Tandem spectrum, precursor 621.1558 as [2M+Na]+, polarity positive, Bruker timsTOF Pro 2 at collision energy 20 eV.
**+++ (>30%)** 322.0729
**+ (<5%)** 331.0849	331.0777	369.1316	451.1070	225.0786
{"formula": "C13H17NO5S", "smiles": "COCC1(S(=O)(=O)Nc2cc(C)cc(C(=O)O)c2)CC1"}
